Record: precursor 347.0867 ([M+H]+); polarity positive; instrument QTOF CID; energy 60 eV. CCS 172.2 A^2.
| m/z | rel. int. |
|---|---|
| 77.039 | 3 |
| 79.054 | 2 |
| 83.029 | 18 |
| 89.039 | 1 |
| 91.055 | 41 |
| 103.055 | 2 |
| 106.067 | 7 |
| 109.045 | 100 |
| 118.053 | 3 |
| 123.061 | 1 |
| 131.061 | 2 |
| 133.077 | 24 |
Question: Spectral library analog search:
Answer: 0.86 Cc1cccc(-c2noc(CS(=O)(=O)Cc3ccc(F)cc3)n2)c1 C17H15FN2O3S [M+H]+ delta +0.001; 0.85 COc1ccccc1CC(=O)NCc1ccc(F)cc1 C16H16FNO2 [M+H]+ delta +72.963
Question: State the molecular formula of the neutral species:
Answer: C17H15FN2O3S
Question: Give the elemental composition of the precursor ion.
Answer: C17H16FN2O3S+
Question: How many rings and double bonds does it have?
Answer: 11
Question: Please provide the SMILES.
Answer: Cc1ccc(-c2noc(CS(=O)(=O)Cc3cccc(F)c3)n2)cc1
